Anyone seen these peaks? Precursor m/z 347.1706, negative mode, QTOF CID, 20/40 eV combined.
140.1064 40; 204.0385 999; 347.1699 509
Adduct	[M-H]-
Formula	C15H23F3N4O2
Precursor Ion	C15H22F3N4O2-
Smiles	CN(CC1CCCCC1O)C(=O)NCc1cn(C)nc1C(F)(F)F
Name	1-[(2-hydroxycyclohexyl)methyl]-1-methyl-3-{[1-methyl-3-(trifluoromethyl)-1H-pyrazol-4-yl]methyl}urea
